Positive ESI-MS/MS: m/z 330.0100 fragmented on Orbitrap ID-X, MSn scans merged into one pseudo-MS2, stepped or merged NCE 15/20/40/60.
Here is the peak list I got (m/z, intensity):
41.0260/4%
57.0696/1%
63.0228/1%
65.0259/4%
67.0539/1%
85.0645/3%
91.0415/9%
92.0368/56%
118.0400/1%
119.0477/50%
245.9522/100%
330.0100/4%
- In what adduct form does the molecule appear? [M+H]+
- What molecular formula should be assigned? C11H12IN3O
- SMILES: Ic1nn(C2CCCCO2)c2cccnc12
